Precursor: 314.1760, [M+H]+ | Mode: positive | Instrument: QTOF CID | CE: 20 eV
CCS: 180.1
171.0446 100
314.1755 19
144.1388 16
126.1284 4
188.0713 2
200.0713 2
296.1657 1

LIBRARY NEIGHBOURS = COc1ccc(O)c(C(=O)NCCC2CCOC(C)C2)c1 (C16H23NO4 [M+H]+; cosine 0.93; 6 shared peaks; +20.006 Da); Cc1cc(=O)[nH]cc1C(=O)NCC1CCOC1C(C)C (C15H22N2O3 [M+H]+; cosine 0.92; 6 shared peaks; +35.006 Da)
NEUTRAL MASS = 313.1678
FORMULA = C19H23NO3
FRAGMENTS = 171.0446 C11H7O2+; 144.1388 C8H18NO+; 126.1284 C8H16N+
GROUPS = amide, phenol, benzene ring
SMILES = CC1CC(CCNC(=O)c2cc3ccccc3cc2O)CCO1
